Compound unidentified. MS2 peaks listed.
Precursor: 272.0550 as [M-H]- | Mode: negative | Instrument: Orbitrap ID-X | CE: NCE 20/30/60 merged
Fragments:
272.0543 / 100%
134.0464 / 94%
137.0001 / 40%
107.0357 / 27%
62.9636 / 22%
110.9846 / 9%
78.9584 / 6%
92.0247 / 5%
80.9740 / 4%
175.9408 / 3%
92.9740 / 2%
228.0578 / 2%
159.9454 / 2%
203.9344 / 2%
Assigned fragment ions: 110.9846 CH4O4P-, 78.9584 O3P-, 62.9636 O2P-. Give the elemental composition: C8H12N5O4P. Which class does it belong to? Imidazopyrimidines / Purines and purine derivatives. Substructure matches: aniline nitrogen; imidazole; pyrimidine. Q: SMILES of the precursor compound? Nc1ncnc2c1ncn2CCOCP(=O)(O)O. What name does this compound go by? Adefovir.
